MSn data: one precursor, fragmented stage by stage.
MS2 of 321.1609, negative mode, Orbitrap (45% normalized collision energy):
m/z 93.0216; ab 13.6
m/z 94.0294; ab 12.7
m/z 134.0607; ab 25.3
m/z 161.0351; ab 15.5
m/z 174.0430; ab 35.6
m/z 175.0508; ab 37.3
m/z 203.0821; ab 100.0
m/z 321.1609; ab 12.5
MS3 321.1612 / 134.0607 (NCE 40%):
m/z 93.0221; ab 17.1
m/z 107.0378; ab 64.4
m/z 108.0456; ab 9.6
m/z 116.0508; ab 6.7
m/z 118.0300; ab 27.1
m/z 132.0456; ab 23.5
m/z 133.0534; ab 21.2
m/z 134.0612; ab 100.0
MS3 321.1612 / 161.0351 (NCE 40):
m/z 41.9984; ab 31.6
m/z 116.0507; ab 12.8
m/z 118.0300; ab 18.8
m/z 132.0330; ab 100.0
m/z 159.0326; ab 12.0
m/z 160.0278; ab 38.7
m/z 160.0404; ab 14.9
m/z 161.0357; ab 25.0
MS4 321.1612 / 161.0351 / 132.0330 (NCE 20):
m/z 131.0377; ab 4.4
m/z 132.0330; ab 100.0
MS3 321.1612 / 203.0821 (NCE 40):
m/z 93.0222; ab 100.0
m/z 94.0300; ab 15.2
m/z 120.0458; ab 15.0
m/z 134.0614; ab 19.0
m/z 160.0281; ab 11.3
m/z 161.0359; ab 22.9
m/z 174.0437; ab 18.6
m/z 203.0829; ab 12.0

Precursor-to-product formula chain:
C20H21N2O2-, minus C12H13NO gives C8H8NO-
C20H21N2O2-, minus C12H16 gives C8H5N2O2-, minus CHO gives C7H4N2O-
C20H21N2O2-, minus C9H10 gives C11H11N2O2-
1. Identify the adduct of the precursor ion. [M-H]-
2. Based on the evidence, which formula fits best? C20H22N2O2
3. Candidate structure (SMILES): Cc1ccccc1C1CC(N(C(=O)c2cncc(O)c2)C2CC2)C1
